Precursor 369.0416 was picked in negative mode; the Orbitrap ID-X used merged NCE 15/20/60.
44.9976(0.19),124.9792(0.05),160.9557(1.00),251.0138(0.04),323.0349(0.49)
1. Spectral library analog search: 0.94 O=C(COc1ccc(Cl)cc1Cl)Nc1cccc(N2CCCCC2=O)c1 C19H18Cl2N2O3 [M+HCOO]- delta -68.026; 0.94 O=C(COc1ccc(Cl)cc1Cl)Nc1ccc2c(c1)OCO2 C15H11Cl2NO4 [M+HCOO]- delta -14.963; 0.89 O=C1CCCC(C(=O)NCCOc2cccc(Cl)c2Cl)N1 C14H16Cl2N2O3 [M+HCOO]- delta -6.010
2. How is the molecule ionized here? [M+HCOO]-
3. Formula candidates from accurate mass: C14H5F5N4 (-0.1 ppm), C15H14Cl2N2O2 (+0.5 ppm), C11H15ClFN2O4P (-2.5 ppm); 55 CHNOPSFCl formulas within 5 ppm
4. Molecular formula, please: C15H14Cl2N2O2
5. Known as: 2-(2,4-dichlorophenoxy)-N-(pyridin-4-ylmethyl)propanamide
6. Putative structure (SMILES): CC(Oc1ccc(Cl)cc1Cl)C(=O)NCc1ccncc1
